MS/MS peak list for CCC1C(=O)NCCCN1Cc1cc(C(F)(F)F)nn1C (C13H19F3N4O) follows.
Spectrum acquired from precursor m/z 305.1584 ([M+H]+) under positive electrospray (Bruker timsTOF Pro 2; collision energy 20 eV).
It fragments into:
strong (>30%): 163.048 234.122
medium (5-30%): 277.164
weak (<5%): 72.081
CCS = 170.3
